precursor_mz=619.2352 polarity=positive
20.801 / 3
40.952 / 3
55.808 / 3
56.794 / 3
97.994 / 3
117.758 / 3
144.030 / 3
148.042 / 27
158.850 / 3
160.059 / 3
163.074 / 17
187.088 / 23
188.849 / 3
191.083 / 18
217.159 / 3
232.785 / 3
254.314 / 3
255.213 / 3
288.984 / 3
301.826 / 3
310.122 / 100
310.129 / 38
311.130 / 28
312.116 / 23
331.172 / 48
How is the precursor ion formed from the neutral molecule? [2M+H]+
Based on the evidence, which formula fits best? C14H19N3O3S
Precursor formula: C28H39N6O6S2+
Functional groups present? benzene ring
What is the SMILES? c1(OCc2noc(C(C)C)n2)cccc(N=S(C)(C)=O)c1
Instrument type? Bruker timsTOF Pro 2
Collision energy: 20/40/60 eV combined
CCS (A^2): 238.0
